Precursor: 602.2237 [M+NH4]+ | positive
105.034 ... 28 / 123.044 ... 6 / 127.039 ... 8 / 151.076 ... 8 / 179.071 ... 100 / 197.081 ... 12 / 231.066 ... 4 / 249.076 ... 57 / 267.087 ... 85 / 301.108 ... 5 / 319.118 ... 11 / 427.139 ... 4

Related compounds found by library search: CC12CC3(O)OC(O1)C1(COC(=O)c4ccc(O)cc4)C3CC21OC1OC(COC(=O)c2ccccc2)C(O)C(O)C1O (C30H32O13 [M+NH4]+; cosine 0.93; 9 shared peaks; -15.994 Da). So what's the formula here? C30H32O12. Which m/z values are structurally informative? 105.034 = benzoyl. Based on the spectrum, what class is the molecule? Lipids and lipid-like molecules > Prenol lipids > Terpene glycosides. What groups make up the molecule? ester, alcohol, glycoside, benzene ring. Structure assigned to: Benzoylpaeoniflorin. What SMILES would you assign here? CC12CC3(O)OC(O1)C1(COC(=O)c4ccccc4)C3CC21OC1OC(COC(=O)c2ccccc2)C(O)C(O)C1O. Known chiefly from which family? Paeoniaceae. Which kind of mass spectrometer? Orbitrap ID-X. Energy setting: 20% (normalized).
